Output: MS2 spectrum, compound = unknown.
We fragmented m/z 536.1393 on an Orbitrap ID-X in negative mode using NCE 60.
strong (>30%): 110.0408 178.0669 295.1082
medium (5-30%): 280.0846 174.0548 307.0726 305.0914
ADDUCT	[M+Cl]-
NEUTRAL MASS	501.1700
PRECURSOR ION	C28H24ClFN3O5-
FRAGMENTS	295.1082 C17H15N2O3-, 178.0669 C10H9FNO-, 110.0408 C6H5FN-
FORMULA	C28H24FN3O5
RDBE	18
CLASS	Organic oxygen compounds > Organooxygen compounds > Ethers
GROUPS	amide; methoxy; benzene ring; pyridine; aryl fluoride
NAME	Cabozantinib
SMILES	COc1cc2nccc(Oc3ccc(NC(=O)C4(C(=O)Nc5ccc(F)cc5)CC4)cc3)c2cc1OC
